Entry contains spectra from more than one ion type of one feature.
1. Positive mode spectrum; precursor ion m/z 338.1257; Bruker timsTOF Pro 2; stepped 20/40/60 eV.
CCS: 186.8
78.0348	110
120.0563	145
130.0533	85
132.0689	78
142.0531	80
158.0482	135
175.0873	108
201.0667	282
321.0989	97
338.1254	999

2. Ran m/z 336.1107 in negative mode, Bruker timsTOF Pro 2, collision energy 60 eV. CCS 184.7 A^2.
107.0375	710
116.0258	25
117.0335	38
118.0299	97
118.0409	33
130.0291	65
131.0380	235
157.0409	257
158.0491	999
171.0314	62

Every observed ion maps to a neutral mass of 337.1184 from 338.1257 as [M+H]+, 337.1180 from 336.1107 as [M-H]-.
Question: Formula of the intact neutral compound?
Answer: C17H15N5O3
Question: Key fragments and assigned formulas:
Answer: from the [M+H]+ precursor, 321.0989 C17H13N4O3+, 201.0667 C11H9N2O2+, 175.0873 C10H11N2O+, 120.0563 C6H6N3+, 78.0348 C5H4N+
Question: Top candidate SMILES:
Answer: c1nccc(C(N)=O)c1NC(=O)c1ccn(-c2ccc(OC)cc2)n1
